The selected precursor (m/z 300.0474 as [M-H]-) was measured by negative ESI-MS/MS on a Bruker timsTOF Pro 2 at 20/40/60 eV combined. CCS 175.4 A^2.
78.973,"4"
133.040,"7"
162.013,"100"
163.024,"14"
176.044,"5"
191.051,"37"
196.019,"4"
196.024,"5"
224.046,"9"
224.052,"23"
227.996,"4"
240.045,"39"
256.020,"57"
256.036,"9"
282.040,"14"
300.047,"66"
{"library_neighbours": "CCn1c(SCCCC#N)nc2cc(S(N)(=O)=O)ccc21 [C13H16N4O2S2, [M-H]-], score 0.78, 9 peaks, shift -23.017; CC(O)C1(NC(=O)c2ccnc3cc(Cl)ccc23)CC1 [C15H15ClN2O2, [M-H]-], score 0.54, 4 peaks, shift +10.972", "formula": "C11H15N3O3S2", "precursor_ion": "C11H14N3O3S2-", "fragments": "282.040 C11H12N3O2S2-; 256.036 C10H12N2O2S2-; 196.019 C7H6N3O2S-; 162.013 C7H4N3S-; 78.973 HNO2S-", "neutral_losses": "H2O (water) to 282.040", "smiles": "CCn1c(SCCO)nc2cc(S(N)(=O)=O)ccc21", "name": "1-ethyl-2-[(2-hydroxyethyl)sulfanyl]-1H-1,3-benzodiazole-5-sulfonamide"}
